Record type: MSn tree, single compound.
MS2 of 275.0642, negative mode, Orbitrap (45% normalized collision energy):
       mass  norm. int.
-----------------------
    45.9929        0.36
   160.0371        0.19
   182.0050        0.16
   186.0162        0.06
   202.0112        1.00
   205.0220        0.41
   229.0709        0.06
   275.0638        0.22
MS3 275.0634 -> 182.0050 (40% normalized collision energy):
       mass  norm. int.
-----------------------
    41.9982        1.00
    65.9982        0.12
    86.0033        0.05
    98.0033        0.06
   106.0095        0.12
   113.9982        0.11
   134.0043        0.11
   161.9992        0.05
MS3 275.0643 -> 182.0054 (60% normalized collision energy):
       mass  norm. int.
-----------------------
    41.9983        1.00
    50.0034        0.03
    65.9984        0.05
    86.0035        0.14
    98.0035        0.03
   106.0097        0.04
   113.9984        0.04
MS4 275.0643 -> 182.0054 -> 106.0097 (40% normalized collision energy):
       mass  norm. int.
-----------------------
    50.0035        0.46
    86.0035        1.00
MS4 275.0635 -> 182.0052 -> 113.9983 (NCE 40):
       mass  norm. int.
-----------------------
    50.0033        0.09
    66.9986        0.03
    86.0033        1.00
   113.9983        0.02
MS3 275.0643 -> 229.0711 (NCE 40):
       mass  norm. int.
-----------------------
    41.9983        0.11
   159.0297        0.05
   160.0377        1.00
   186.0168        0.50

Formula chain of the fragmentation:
C11H10F3N2O3- -(NO2)-> C11H10F3NO-
{"adduct": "[M-H]-", "formula": "C11H11F3N2O3", "class": "Benzenoids > Benzene and substituted derivatives > Trifluoromethylbenzenes", "name": "flutamide", "smiles": "CC(C)C(=O)Nc1ccc([N+](=O)[O-])c(C(F)(F)F)c1"}
